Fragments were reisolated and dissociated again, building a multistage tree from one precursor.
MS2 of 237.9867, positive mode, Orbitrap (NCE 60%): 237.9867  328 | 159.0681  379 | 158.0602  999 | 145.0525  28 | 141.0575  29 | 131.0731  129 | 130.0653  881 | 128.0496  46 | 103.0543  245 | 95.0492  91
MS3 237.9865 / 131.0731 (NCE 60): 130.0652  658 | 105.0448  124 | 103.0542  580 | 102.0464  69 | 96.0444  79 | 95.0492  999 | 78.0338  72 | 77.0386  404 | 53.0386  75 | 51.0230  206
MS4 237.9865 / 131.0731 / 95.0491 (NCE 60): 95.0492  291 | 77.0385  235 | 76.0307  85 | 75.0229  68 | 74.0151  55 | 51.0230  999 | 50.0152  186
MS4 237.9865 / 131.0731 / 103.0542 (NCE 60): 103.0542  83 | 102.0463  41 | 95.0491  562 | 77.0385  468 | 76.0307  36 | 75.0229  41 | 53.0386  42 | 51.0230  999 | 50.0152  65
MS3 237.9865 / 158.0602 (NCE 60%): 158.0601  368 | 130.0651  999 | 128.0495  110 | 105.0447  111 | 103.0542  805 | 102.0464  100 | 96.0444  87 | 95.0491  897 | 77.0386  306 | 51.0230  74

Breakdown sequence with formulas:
C10H9BrNO+, minus CBrO gives C9H9N+, minus CH2N gives C8H7+
C10H9BrNO+, minus BrH gives C10H8NO+
{"adduct": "[M+H]+", "formula": "C10H8BrNO", "smiles": "Cc1cc(Br)c(O)c2ncccc12", "name": "Tilbroquinol"}
